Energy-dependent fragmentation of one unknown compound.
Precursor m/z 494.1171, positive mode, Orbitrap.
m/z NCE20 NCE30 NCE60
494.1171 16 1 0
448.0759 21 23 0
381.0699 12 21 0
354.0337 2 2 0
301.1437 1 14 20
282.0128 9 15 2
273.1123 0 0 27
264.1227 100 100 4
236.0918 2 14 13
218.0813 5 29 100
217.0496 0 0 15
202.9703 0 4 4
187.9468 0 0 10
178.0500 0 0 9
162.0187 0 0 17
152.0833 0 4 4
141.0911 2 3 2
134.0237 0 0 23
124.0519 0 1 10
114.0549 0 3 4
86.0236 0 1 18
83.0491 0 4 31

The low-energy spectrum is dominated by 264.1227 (C14H18NO4+), the high-energy spectrum by 218.0813 (C12H12NO3+).
ADDUCT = [M+H]+
FRAGMENTS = 448.0759 C21H23BrNO5+, 381.0699 C18H22BrO4+, 301.1437 C18H21O4+, 282.0128 C12H13BrNO2+, 264.1227 C14H18NO4+, 236.0918 C12H14NO4+, 218.0813 C12H12NO3+, 217.0496 C12H9O4+
FORMULA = C23H28BrNO6
SMILES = O(CC)C(=O)C1=C(N)OC2=C(C(=O)CC(C)(C)C2)C1c1cc(Br)c(OC)c(OCC)c1
